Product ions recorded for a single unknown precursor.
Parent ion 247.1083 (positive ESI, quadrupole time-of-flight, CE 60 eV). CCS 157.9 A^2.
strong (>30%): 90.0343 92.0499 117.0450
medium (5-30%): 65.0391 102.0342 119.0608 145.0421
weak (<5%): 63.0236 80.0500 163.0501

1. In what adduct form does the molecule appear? [M+H]+
2. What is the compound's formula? C13H14N2O3
3. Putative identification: (oxolan-3-yl)methyl 1H-indazole-4-carboxylate
4. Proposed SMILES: O=C(OCC1CCOC1)c1cccc2[nH]ncc12
